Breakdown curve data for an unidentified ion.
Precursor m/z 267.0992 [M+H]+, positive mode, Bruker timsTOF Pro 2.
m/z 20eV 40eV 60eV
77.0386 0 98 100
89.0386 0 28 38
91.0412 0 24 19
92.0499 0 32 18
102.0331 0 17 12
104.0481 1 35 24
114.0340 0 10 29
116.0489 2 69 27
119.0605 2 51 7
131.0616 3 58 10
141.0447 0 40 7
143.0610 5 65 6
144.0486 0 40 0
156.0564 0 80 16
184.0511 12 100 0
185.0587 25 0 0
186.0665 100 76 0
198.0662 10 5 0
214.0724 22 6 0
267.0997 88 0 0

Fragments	214.0724 C10H8N5O+; 77.0386 C6H5+
Formula	C13H10N6O
Smiles	C(C#N)Cn1nnc2c(cnn2-c2ccccc2)c1=O
